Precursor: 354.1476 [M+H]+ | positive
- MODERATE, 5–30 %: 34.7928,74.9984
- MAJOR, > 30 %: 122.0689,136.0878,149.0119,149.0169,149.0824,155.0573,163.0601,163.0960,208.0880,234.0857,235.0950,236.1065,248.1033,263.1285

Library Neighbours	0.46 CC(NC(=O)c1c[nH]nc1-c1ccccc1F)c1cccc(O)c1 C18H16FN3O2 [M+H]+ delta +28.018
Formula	C16H23N3O4S
Name	1-{2-[N-(2-methylphenyl)methanesulfonamido]acetyl}piperidine-4-carboxamide
Smiles	Cc1ccccc1N(CC(=O)N1CCC(C(N)=O)CC1)S(C)(=O)=O
Instrument	Bruker timsTOF Pro 2
Collision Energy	60 eV
Ccs	266.9
